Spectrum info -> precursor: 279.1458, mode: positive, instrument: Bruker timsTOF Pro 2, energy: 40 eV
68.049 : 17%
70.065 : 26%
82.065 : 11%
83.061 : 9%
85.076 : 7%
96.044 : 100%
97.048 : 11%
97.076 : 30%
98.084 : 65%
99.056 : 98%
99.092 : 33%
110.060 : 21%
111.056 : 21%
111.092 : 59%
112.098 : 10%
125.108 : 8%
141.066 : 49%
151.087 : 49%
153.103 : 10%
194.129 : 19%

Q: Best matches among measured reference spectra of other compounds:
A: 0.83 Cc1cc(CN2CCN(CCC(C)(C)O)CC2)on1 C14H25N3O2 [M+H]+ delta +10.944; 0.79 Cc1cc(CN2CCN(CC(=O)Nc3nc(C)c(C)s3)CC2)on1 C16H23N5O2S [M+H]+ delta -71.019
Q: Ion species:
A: [M+H-NH3]+
Q: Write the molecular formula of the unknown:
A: C13H21N5O3
Q: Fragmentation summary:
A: 99.056 C4H7N2O+, 98.084 C5H10N2+, 96.044 C5H6NO+
Q: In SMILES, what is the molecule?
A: C1CN(CCC(=O)NC(N)=O)CCN1Cc1cc(C)no1
